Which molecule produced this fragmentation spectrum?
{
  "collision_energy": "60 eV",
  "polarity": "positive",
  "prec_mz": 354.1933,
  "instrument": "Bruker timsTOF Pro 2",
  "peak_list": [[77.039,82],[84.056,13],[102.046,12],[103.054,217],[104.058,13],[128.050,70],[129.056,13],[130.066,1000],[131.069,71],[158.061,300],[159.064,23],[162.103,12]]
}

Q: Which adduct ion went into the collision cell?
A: [M+H]+
Q: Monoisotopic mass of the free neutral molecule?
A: 353.1852
Q: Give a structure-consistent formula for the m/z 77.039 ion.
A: C6H5+
Q: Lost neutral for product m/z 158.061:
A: C9H16N4O
Q: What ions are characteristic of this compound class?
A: 77.039 = phenyl
Q: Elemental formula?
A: C19H23N5O2
Q: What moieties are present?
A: amide; alcohol; benzene ring; indole
Q: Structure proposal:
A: C1(c2nncn2C)CC(O)C(CNC(=O)c2cccc3c2ccn3C)C1
